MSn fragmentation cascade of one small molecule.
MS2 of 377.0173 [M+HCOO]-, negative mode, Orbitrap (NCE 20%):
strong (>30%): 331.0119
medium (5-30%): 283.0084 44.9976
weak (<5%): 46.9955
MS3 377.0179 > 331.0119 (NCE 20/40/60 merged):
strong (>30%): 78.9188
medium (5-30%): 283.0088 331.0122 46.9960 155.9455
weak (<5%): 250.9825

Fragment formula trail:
C13H18BrN2O4S- -(CH2O2)-> C12H16BrN2O2S-
{"formula": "C12H17BrN2O2S", "smiles": "COC(CCSC)CNC(=O)c1cncc(Br)c1"}
